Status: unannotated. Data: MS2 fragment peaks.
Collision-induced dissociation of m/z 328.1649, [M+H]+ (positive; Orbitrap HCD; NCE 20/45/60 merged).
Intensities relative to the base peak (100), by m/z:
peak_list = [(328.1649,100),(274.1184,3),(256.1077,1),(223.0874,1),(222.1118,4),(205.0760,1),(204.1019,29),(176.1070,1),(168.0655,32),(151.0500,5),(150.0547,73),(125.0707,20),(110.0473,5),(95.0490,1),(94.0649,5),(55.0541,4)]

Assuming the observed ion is [M+H]+, M is 328.1649 - 1.0073 = 327.1576 Da.
Mass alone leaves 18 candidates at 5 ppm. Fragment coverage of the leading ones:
C12H22N7O2P +1.1 ppm, 79%
C18H21N3O3 -2.0 ppm, 99%
C9H23FN7O3P -2.4 ppm, 41%
C11H18FN9O2 +2.7 ppm, 79%
We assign C18H21N3O3, which fits the MS/MS peaks best (-2.0 ppm; RDBE = 10).
Product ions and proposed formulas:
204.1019 C12H14NO2+, loss of C6H8N2O
151.0500 C7H7N2O2+, loss of C11H15NO
150.0547 C8H8NO2+, loss of C10H14N2O
125.0707 C6H9N2O+, loss of C12H13NO2
110.0473 C5H6N2O+, loss of C13H16NO2
94.0649 C6H8N+, loss of C12H14N2O3
55.0541 C4H7+, loss of C14H15N3O3
Output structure COc1ccc(NC(=O)c2c(C)cc(C)n(CC3CC3)c2=O)cn1, formula C18H21N3O3.
